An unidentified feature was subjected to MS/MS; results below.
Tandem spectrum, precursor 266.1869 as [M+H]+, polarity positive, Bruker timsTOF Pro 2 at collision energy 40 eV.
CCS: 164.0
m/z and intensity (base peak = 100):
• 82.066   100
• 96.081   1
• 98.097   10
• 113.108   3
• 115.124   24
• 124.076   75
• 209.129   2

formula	C14H23N3O2
smiles	Cc1noc(C)c1C(C)C(=O)N1CC(C)NC(C)C1
